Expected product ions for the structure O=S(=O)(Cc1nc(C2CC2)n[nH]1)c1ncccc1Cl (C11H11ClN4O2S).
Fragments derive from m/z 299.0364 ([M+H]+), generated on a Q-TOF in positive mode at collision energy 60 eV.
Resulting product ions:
{(68.050,42) (76.018,14)(C5H2N+) (78.035,3)(C5H4N+) (80.050,5)(C5H6N+) (81.045,4) (83.062,2) (94.066,6) (95.048,12) (108.056,2)(C5H6N3+) (111.995,100)(C5H3ClN+) (122.071,6)(C6H8N3+) (123.080,61) (131.966,8)(C4H3ClNS+) (159.962,7)(C5H3ClNOS+)}
